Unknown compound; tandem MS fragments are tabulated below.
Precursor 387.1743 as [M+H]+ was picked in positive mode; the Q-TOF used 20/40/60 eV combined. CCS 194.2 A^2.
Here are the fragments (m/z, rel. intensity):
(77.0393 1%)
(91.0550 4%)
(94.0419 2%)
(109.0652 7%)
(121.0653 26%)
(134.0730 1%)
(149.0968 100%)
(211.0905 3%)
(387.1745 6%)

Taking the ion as [M+H]+, the neutral mass is 387.1743 - 1.0073 = 386.1670 Da.
99 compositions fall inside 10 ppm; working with C21H26N2O3S (+1.6 ppm; RDBE 10).
Formulas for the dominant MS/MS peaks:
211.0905 C10H15N2OS+, loss of C11H12O2
149.0968 C10H13O+, loss of C11H14N2O2S
121.0653 C8H9O+, loss of C13H18N2O2S
109.0652 C7H9O+, loss of C14H18N2O2S
91.0550 C7H7+, loss of C14H20N2O3S
Portions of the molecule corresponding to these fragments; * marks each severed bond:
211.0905 *N1CCC(NC(=O)c2ccsc2)CC1
149.0968 *C(C)(C)c1ccc(OC)cc1
109.0652 *c1ccc(OC)cc1
Match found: C21H26N2O3S / COc1ccc(C(C)(C)C(=O)N2CCC(NC(=O)c3ccsc3)CC2)cc1
